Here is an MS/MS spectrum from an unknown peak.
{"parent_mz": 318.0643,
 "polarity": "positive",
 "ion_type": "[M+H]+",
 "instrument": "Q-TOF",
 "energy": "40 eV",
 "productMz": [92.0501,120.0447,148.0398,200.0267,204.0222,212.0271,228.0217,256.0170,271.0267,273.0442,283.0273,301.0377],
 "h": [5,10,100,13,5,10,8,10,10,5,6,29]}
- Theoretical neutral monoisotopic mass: 317.0567
- Looking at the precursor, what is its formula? C15H13ClN3O3+
- Label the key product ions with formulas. 301.0377 C15H10ClN2O3+, 200.0267 C12H7ClN+, 148.0398 C8H6NO2+
- Formula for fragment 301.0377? C15H10ClN2O3+
- Which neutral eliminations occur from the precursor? H3N (ammonia) to 301.0377
- Which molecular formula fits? C15H12ClN3O3
- Note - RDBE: 11
- Can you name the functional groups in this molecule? amide; benzene ring; aryl chloride
- SMILES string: c1cc(NC(=O)c2cccc(C(N)=O)c2)cc(C(N)=O)c1Cl
